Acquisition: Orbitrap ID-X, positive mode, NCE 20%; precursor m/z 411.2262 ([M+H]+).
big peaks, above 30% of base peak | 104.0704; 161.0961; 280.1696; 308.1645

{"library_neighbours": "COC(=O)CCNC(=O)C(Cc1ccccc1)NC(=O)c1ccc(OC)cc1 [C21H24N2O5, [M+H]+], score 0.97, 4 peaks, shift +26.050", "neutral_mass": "410.2206", "formula": "C24H30N2O4", "rdbe": "11", "smiles": "COC(=O)CCNC(=O)C(Cc1ccccc1)NC(=O)c1ccc(C(C)(C)C)cc1"}
